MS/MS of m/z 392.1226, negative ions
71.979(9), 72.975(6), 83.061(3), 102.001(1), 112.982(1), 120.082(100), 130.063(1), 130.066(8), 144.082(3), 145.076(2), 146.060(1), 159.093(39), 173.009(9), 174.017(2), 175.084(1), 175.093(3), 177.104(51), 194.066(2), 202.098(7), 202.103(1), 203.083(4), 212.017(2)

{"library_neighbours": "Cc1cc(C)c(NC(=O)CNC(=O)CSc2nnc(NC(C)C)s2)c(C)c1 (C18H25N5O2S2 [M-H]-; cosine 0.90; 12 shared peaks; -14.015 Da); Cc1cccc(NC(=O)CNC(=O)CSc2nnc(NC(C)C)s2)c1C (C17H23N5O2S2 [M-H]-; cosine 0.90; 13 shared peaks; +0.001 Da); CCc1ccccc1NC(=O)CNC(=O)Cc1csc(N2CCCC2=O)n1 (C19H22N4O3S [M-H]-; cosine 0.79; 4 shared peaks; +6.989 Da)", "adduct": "[M-H]-", "neutral_mass": "393.1293", "formula": "C17H23N5O2S2", "smiles": "Cc1cccc(C)c1NC(=O)CNC(=O)CSc1nnc(NC(C)C)s1", "instrument": "Bruker timsTOF Pro 2", "collision_energy": "60 eV", "ccs": "189.1"}
